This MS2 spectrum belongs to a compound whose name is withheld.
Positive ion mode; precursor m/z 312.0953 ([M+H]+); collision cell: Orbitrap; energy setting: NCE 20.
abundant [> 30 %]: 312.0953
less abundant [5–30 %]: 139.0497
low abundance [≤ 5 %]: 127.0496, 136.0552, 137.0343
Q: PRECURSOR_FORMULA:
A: C14H13F3N3O2+
Q: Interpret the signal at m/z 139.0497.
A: C6H7N2O2+
Q: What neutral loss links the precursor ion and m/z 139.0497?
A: C8H6F3N
Q: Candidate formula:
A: C14H12F3N3O2
Q: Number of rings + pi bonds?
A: 9
Q: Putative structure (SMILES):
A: c1ccc(CNC(=O)c2cnc(OC)nc2)c(C(F)(F)F)c1
Q: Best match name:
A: 2-METHOXY-N-{[2-(TRIFLUOROMETHYL)PHENYL]METHYL}PYRIMIDINE-5-CARBOXAMIDE
